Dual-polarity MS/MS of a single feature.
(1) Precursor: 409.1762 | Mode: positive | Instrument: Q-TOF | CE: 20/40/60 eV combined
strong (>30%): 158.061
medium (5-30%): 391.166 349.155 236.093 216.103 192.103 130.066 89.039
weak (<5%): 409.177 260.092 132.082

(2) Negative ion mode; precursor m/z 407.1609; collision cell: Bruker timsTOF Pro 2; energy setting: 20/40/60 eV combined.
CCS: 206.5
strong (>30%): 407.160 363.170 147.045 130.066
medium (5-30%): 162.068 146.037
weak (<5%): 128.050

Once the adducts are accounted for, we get 408.1689 from 409.1762 as [M+H]+; 408.1682 from 407.1609 as [M-H]-.
Question: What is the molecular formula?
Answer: C23H24N2O5
Question: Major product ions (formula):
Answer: from the [M+H]+ precursor, 349.155 C21H21N2O3+, 216.103 C13H14NO2+, 158.061 C10H8NO+, 130.066 C9H8N+, 89.039 C7H5+
Question: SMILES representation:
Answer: COc1cc2c(cc1OC)C(CC(=O)O)N(C(=O)c1cc3ccccc3n1C)CC2
